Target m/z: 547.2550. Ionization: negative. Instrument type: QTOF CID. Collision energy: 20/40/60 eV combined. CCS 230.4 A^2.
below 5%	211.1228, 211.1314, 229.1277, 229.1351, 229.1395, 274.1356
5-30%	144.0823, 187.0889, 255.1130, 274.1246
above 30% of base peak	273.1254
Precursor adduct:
[2M-H]-
Identify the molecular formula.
C15H18N2O3
Which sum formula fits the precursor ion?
C30H35N4O6-
Label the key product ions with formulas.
273.1254 C15H17N2O3-; 255.1130 C15H15N2O2-; 187.0889 C11H11N2O-; 144.0823 C10H10N-
Substance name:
4-[(4,5-dimethyl-1H-indol-2-yl)formamido]butanoic acid
Compound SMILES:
Cc1ccc2[nH]c(C(=O)NCCCC(=O)O)cc2c1C
